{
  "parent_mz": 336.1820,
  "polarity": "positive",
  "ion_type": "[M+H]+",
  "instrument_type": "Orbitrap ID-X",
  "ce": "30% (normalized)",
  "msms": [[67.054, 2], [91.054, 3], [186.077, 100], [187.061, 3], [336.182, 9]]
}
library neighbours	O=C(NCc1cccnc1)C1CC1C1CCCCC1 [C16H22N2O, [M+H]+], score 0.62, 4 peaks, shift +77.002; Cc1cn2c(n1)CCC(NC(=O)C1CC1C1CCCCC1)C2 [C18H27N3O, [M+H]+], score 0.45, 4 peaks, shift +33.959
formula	C19H21N5O
precursor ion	C19H22N5O+
smiles	c1cnc(-n2cccn2)c(-c2noc(C3CC3C3CCCCC3)n2)c1
